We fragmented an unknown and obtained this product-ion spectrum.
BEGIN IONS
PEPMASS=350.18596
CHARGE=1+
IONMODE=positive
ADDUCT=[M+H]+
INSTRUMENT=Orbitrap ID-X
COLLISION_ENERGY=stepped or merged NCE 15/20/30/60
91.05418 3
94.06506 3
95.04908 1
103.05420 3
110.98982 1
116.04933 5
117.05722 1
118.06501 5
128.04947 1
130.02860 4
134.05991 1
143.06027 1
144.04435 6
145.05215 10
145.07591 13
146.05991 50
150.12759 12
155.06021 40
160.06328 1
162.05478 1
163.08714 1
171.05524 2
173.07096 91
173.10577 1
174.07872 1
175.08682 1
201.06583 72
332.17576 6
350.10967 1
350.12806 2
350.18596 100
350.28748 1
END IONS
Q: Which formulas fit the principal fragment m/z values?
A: 332.17576 C21H22N3O+, 201.06583 C11H9N2O2+, 173.07096 C10H9N2O+, 155.06021 C10H7N2+, 150.12759 C10H16N+, 146.05991 C9H8NO+, 145.07591 C9H9N2+, 145.05215 C9H7NO+
Q: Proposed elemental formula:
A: C21H23N3O2
Q: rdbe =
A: 12
Q: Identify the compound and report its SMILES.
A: CCCCc1ccc(NC(=O)Cc2nn(C)c(=O)c3ccccc23)cc1
Q: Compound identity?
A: N-(4-butylphenyl)-2-(3-methyl-4-oxo-3,4-dihydrophthalazin-1-yl)acetamide
